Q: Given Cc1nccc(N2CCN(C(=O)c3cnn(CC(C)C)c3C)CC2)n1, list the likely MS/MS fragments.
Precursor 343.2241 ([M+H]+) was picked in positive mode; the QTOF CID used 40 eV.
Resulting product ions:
DOMINANT (30-100%): 165.1028 [C9H13N2O+],109.0403 [C5H5N2O+],234.1605 [C13H20N3O+]. INTERMEDIATE (5-30%): 178.0982 [C9H12N3O+],343.2252 [C18H27N6O+],179.1295 [C9H15N4+]. MINOR (0-5%): 136.0874 [C7H10N3+].
Collision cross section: 194.5
